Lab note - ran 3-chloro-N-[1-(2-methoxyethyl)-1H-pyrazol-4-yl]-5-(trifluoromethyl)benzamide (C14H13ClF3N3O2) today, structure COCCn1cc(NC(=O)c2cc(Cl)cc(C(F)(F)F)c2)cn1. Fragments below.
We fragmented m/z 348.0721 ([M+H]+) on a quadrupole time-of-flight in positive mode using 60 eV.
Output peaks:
strong (>30%): 178.9879 [C7H3ClF3+] 206.9825 [C8H3ClF3O+]
medium (5-30%): 144.0191
weak (<5%): 185.0465 208.9882 217.9957
